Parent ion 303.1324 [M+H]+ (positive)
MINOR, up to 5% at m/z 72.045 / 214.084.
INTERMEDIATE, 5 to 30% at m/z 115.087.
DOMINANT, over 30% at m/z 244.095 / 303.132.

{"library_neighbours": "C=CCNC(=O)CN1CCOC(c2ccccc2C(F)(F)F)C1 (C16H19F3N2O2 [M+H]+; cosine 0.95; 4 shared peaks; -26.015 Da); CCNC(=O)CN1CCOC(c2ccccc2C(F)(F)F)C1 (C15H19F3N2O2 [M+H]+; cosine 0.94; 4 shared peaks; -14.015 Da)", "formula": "C14H17F3N2O2", "smiles": "N1(CC(=O)NC)CCOC(c2ccccc2C(F)(F)F)C1", "instrument": "Bruker timsTOF Pro 2", "collision_energy": "20 eV", "ccs": "163.6"}
